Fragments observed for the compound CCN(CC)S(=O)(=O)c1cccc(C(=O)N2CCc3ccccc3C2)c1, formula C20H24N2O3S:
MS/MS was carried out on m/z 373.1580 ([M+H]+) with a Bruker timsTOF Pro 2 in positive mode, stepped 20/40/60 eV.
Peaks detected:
72.0810 9 C4H10N+
77.0386 7 C6H5+
105.0338 28 C7H5O+
121.0290 7
168.9961 14 C7H5O3S+
236.1074 10 C16H14NO+
240.0693 13 C11H14NO3S+
373.1586 100 C20H25N2O3S+
Collision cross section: 190.5
